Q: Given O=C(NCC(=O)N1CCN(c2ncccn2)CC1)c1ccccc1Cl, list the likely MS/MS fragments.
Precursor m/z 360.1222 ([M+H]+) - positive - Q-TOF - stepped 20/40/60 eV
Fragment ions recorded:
**ABUNDANT (> 30 %)** 122.072 138.995 165.114
**LESS ABUNDANT (5–30 %)** 111.000 168.022 196.017 360.123
**LOW ABUNDANCE (≤ 5 %)** 75.023 80.049 95.061 148.087
